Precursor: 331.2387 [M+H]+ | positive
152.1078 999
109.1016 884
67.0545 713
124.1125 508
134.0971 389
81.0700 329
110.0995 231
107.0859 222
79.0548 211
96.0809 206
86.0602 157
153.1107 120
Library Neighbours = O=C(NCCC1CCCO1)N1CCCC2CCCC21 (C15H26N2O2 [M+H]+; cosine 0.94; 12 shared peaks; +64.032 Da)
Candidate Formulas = C20H30N2O2 (+2.1 ppm), C15H31ClN6 (+4.7 ppm), C17H34N2O2S (-8.1 ppm), C15H28F2N6 (-8.9 ppm); 13 CHNOPSFCl formulas within 10 ppm
Formula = C20H30N2O2
Fragments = 152.1078 C9H14NO+; 134.0971 C9H12N+; 124.1125 C8H14N+; 109.1016 C8H13+; 67.0545 C5H7+
Groups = alcohol, urea, benzene ring, pyrrolidine
Smiles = CC(O)CC(CNC(=O)N1CCCC1C1CCC1)c1ccccc1
Name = 2-cyclobutyl-N-(4-hydroxy-2-phenylpentyl)pyrrolidine-1-carboxamide
Instrument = Bruker timsTOF Pro 2
Collision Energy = 40 eV
Ccs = 180.5
